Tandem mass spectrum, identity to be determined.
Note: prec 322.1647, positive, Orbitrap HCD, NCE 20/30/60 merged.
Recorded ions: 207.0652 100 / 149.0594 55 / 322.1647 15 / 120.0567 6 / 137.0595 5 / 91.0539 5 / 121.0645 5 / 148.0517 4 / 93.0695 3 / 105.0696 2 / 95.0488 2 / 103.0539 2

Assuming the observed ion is [M+H]+, M is 322.1647 - 1.0073 = 321.1574 Da.
Formula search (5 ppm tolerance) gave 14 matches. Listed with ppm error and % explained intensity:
C15H25F2NO2S +0.1 ppm, 68%
C17H23NO5 -0.6 ppm, 100%
C10H23N7O3S -2.8 ppm, 68%
C10H20FN7O4 +4.2 ppm, 70%
The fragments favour C17H23NO5 (-0.6 ppm; RDBE 7).
Can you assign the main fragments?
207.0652 C11H11O4+, loss of C6H13NO
149.0594 C9H9O2+, loss of C8H15NO3
148.0517 C9H8O2+, loss of C8H16NO3
137.0595 C8H9O2+, loss of C9H15NO3
121.0645 C8H9O+, loss of C9H15NO4
120.0567 C8H8O+, loss of C9H16NO4
91.0539 C7H7+, loss of C10H17NO5
Candidate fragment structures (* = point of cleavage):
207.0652 *C(=O)c1cc(C)c(OCC(=O)O)c(C)c1
149.0594 *Oc1c(C)cc(C(*)=O)cc1C
148.0517 *Oc1c(C)cc(C(*)=O)cc1C
121.0645 *Oc1c(C)cc(*)cc1C
Match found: C17H23NO5 / Cc1cc(C(=O)NC(C)C2CCCO2)cc(C)c1OCC(=O)O
